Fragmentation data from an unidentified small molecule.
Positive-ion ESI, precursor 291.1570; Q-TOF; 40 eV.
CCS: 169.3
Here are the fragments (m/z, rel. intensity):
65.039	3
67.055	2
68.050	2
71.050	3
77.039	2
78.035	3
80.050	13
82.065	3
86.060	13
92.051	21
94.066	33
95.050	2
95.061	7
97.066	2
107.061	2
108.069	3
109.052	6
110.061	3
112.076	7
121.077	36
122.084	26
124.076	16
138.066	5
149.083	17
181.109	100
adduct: [M+H]+
neutral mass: 290.1491
precursor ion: C13H19N6O2+
fragments: 181.109 C8H13N4O+, 149.083 C7H9N4+, 94.066 C6H8N+, 92.051 C6H6N+, 86.060 C4H8NO+
formula: C13H18N6O2
rdbe: 8
groups: methoxy; tertiary amine; pyrrolidine
smiles: COC1CN(Cc2nc(C3CC3)no2)CC1c1c[nH]nn1
name: 3-cyclopropyl-5-{[(3S,4S)-3-methoxy-4-(1H-1,2,3-triazol-4-yl)pyrrolidin-1-yl]methyl}-1,2,4-oxadiazole
